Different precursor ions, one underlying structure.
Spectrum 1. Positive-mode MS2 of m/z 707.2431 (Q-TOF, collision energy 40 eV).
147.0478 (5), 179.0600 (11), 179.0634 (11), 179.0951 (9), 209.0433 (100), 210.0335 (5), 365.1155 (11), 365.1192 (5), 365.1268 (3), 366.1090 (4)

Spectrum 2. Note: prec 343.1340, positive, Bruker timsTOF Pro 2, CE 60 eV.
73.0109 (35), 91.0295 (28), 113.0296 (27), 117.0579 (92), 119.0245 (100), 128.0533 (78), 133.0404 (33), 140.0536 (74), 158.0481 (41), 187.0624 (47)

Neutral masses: 342.1269 from 707.2431 as [2M+Na]+; 342.1267 from 343.1340 as [M+H]+.
formula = C16H18N6OS
fragments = from the [M+H]+ precursor, 187.0624 C9H7N4O+, 140.0536 C7H10NS+, 133.0404 C7H5N2O+, 128.0533 C6H10NS+, 119.0245 C6H3N2O+
smiles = c1cc(-n2cccn2)ncc1NC(=O)NCC(C)c1ncc(C)s1
